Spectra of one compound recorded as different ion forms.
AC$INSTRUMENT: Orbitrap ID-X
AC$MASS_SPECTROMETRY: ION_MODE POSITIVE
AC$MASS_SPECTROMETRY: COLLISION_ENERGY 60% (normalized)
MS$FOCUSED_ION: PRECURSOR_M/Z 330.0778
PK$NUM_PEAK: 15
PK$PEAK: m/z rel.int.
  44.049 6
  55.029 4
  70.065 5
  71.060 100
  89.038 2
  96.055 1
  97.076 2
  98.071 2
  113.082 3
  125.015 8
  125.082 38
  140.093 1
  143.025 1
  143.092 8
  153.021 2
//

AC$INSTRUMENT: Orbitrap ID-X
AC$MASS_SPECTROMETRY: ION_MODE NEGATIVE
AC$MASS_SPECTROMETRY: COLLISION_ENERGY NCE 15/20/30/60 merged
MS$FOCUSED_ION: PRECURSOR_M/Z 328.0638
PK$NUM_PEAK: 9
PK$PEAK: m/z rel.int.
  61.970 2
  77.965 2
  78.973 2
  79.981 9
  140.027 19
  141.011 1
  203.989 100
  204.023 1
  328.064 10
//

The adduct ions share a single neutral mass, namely 329.0705 from 330.0778 as [M+H]+, 329.0711 from 328.0638 as [M-H]-.
formula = C12H16ClN5O2S
fragments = from the [M-H]- precursor, 203.989 C7H7ClNO2S-; 79.981 H2NO2S-
smiles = [nH]1nc(N(C)C)nc1CNS(=O)(=O)c1ccc(Cl)c(C)c1
name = 4-chloro-N-{[5-(dimethylamino)-4H-1,2,4-triazol-3-yl]methyl}-3-methylbenzene-1-sulfonamide
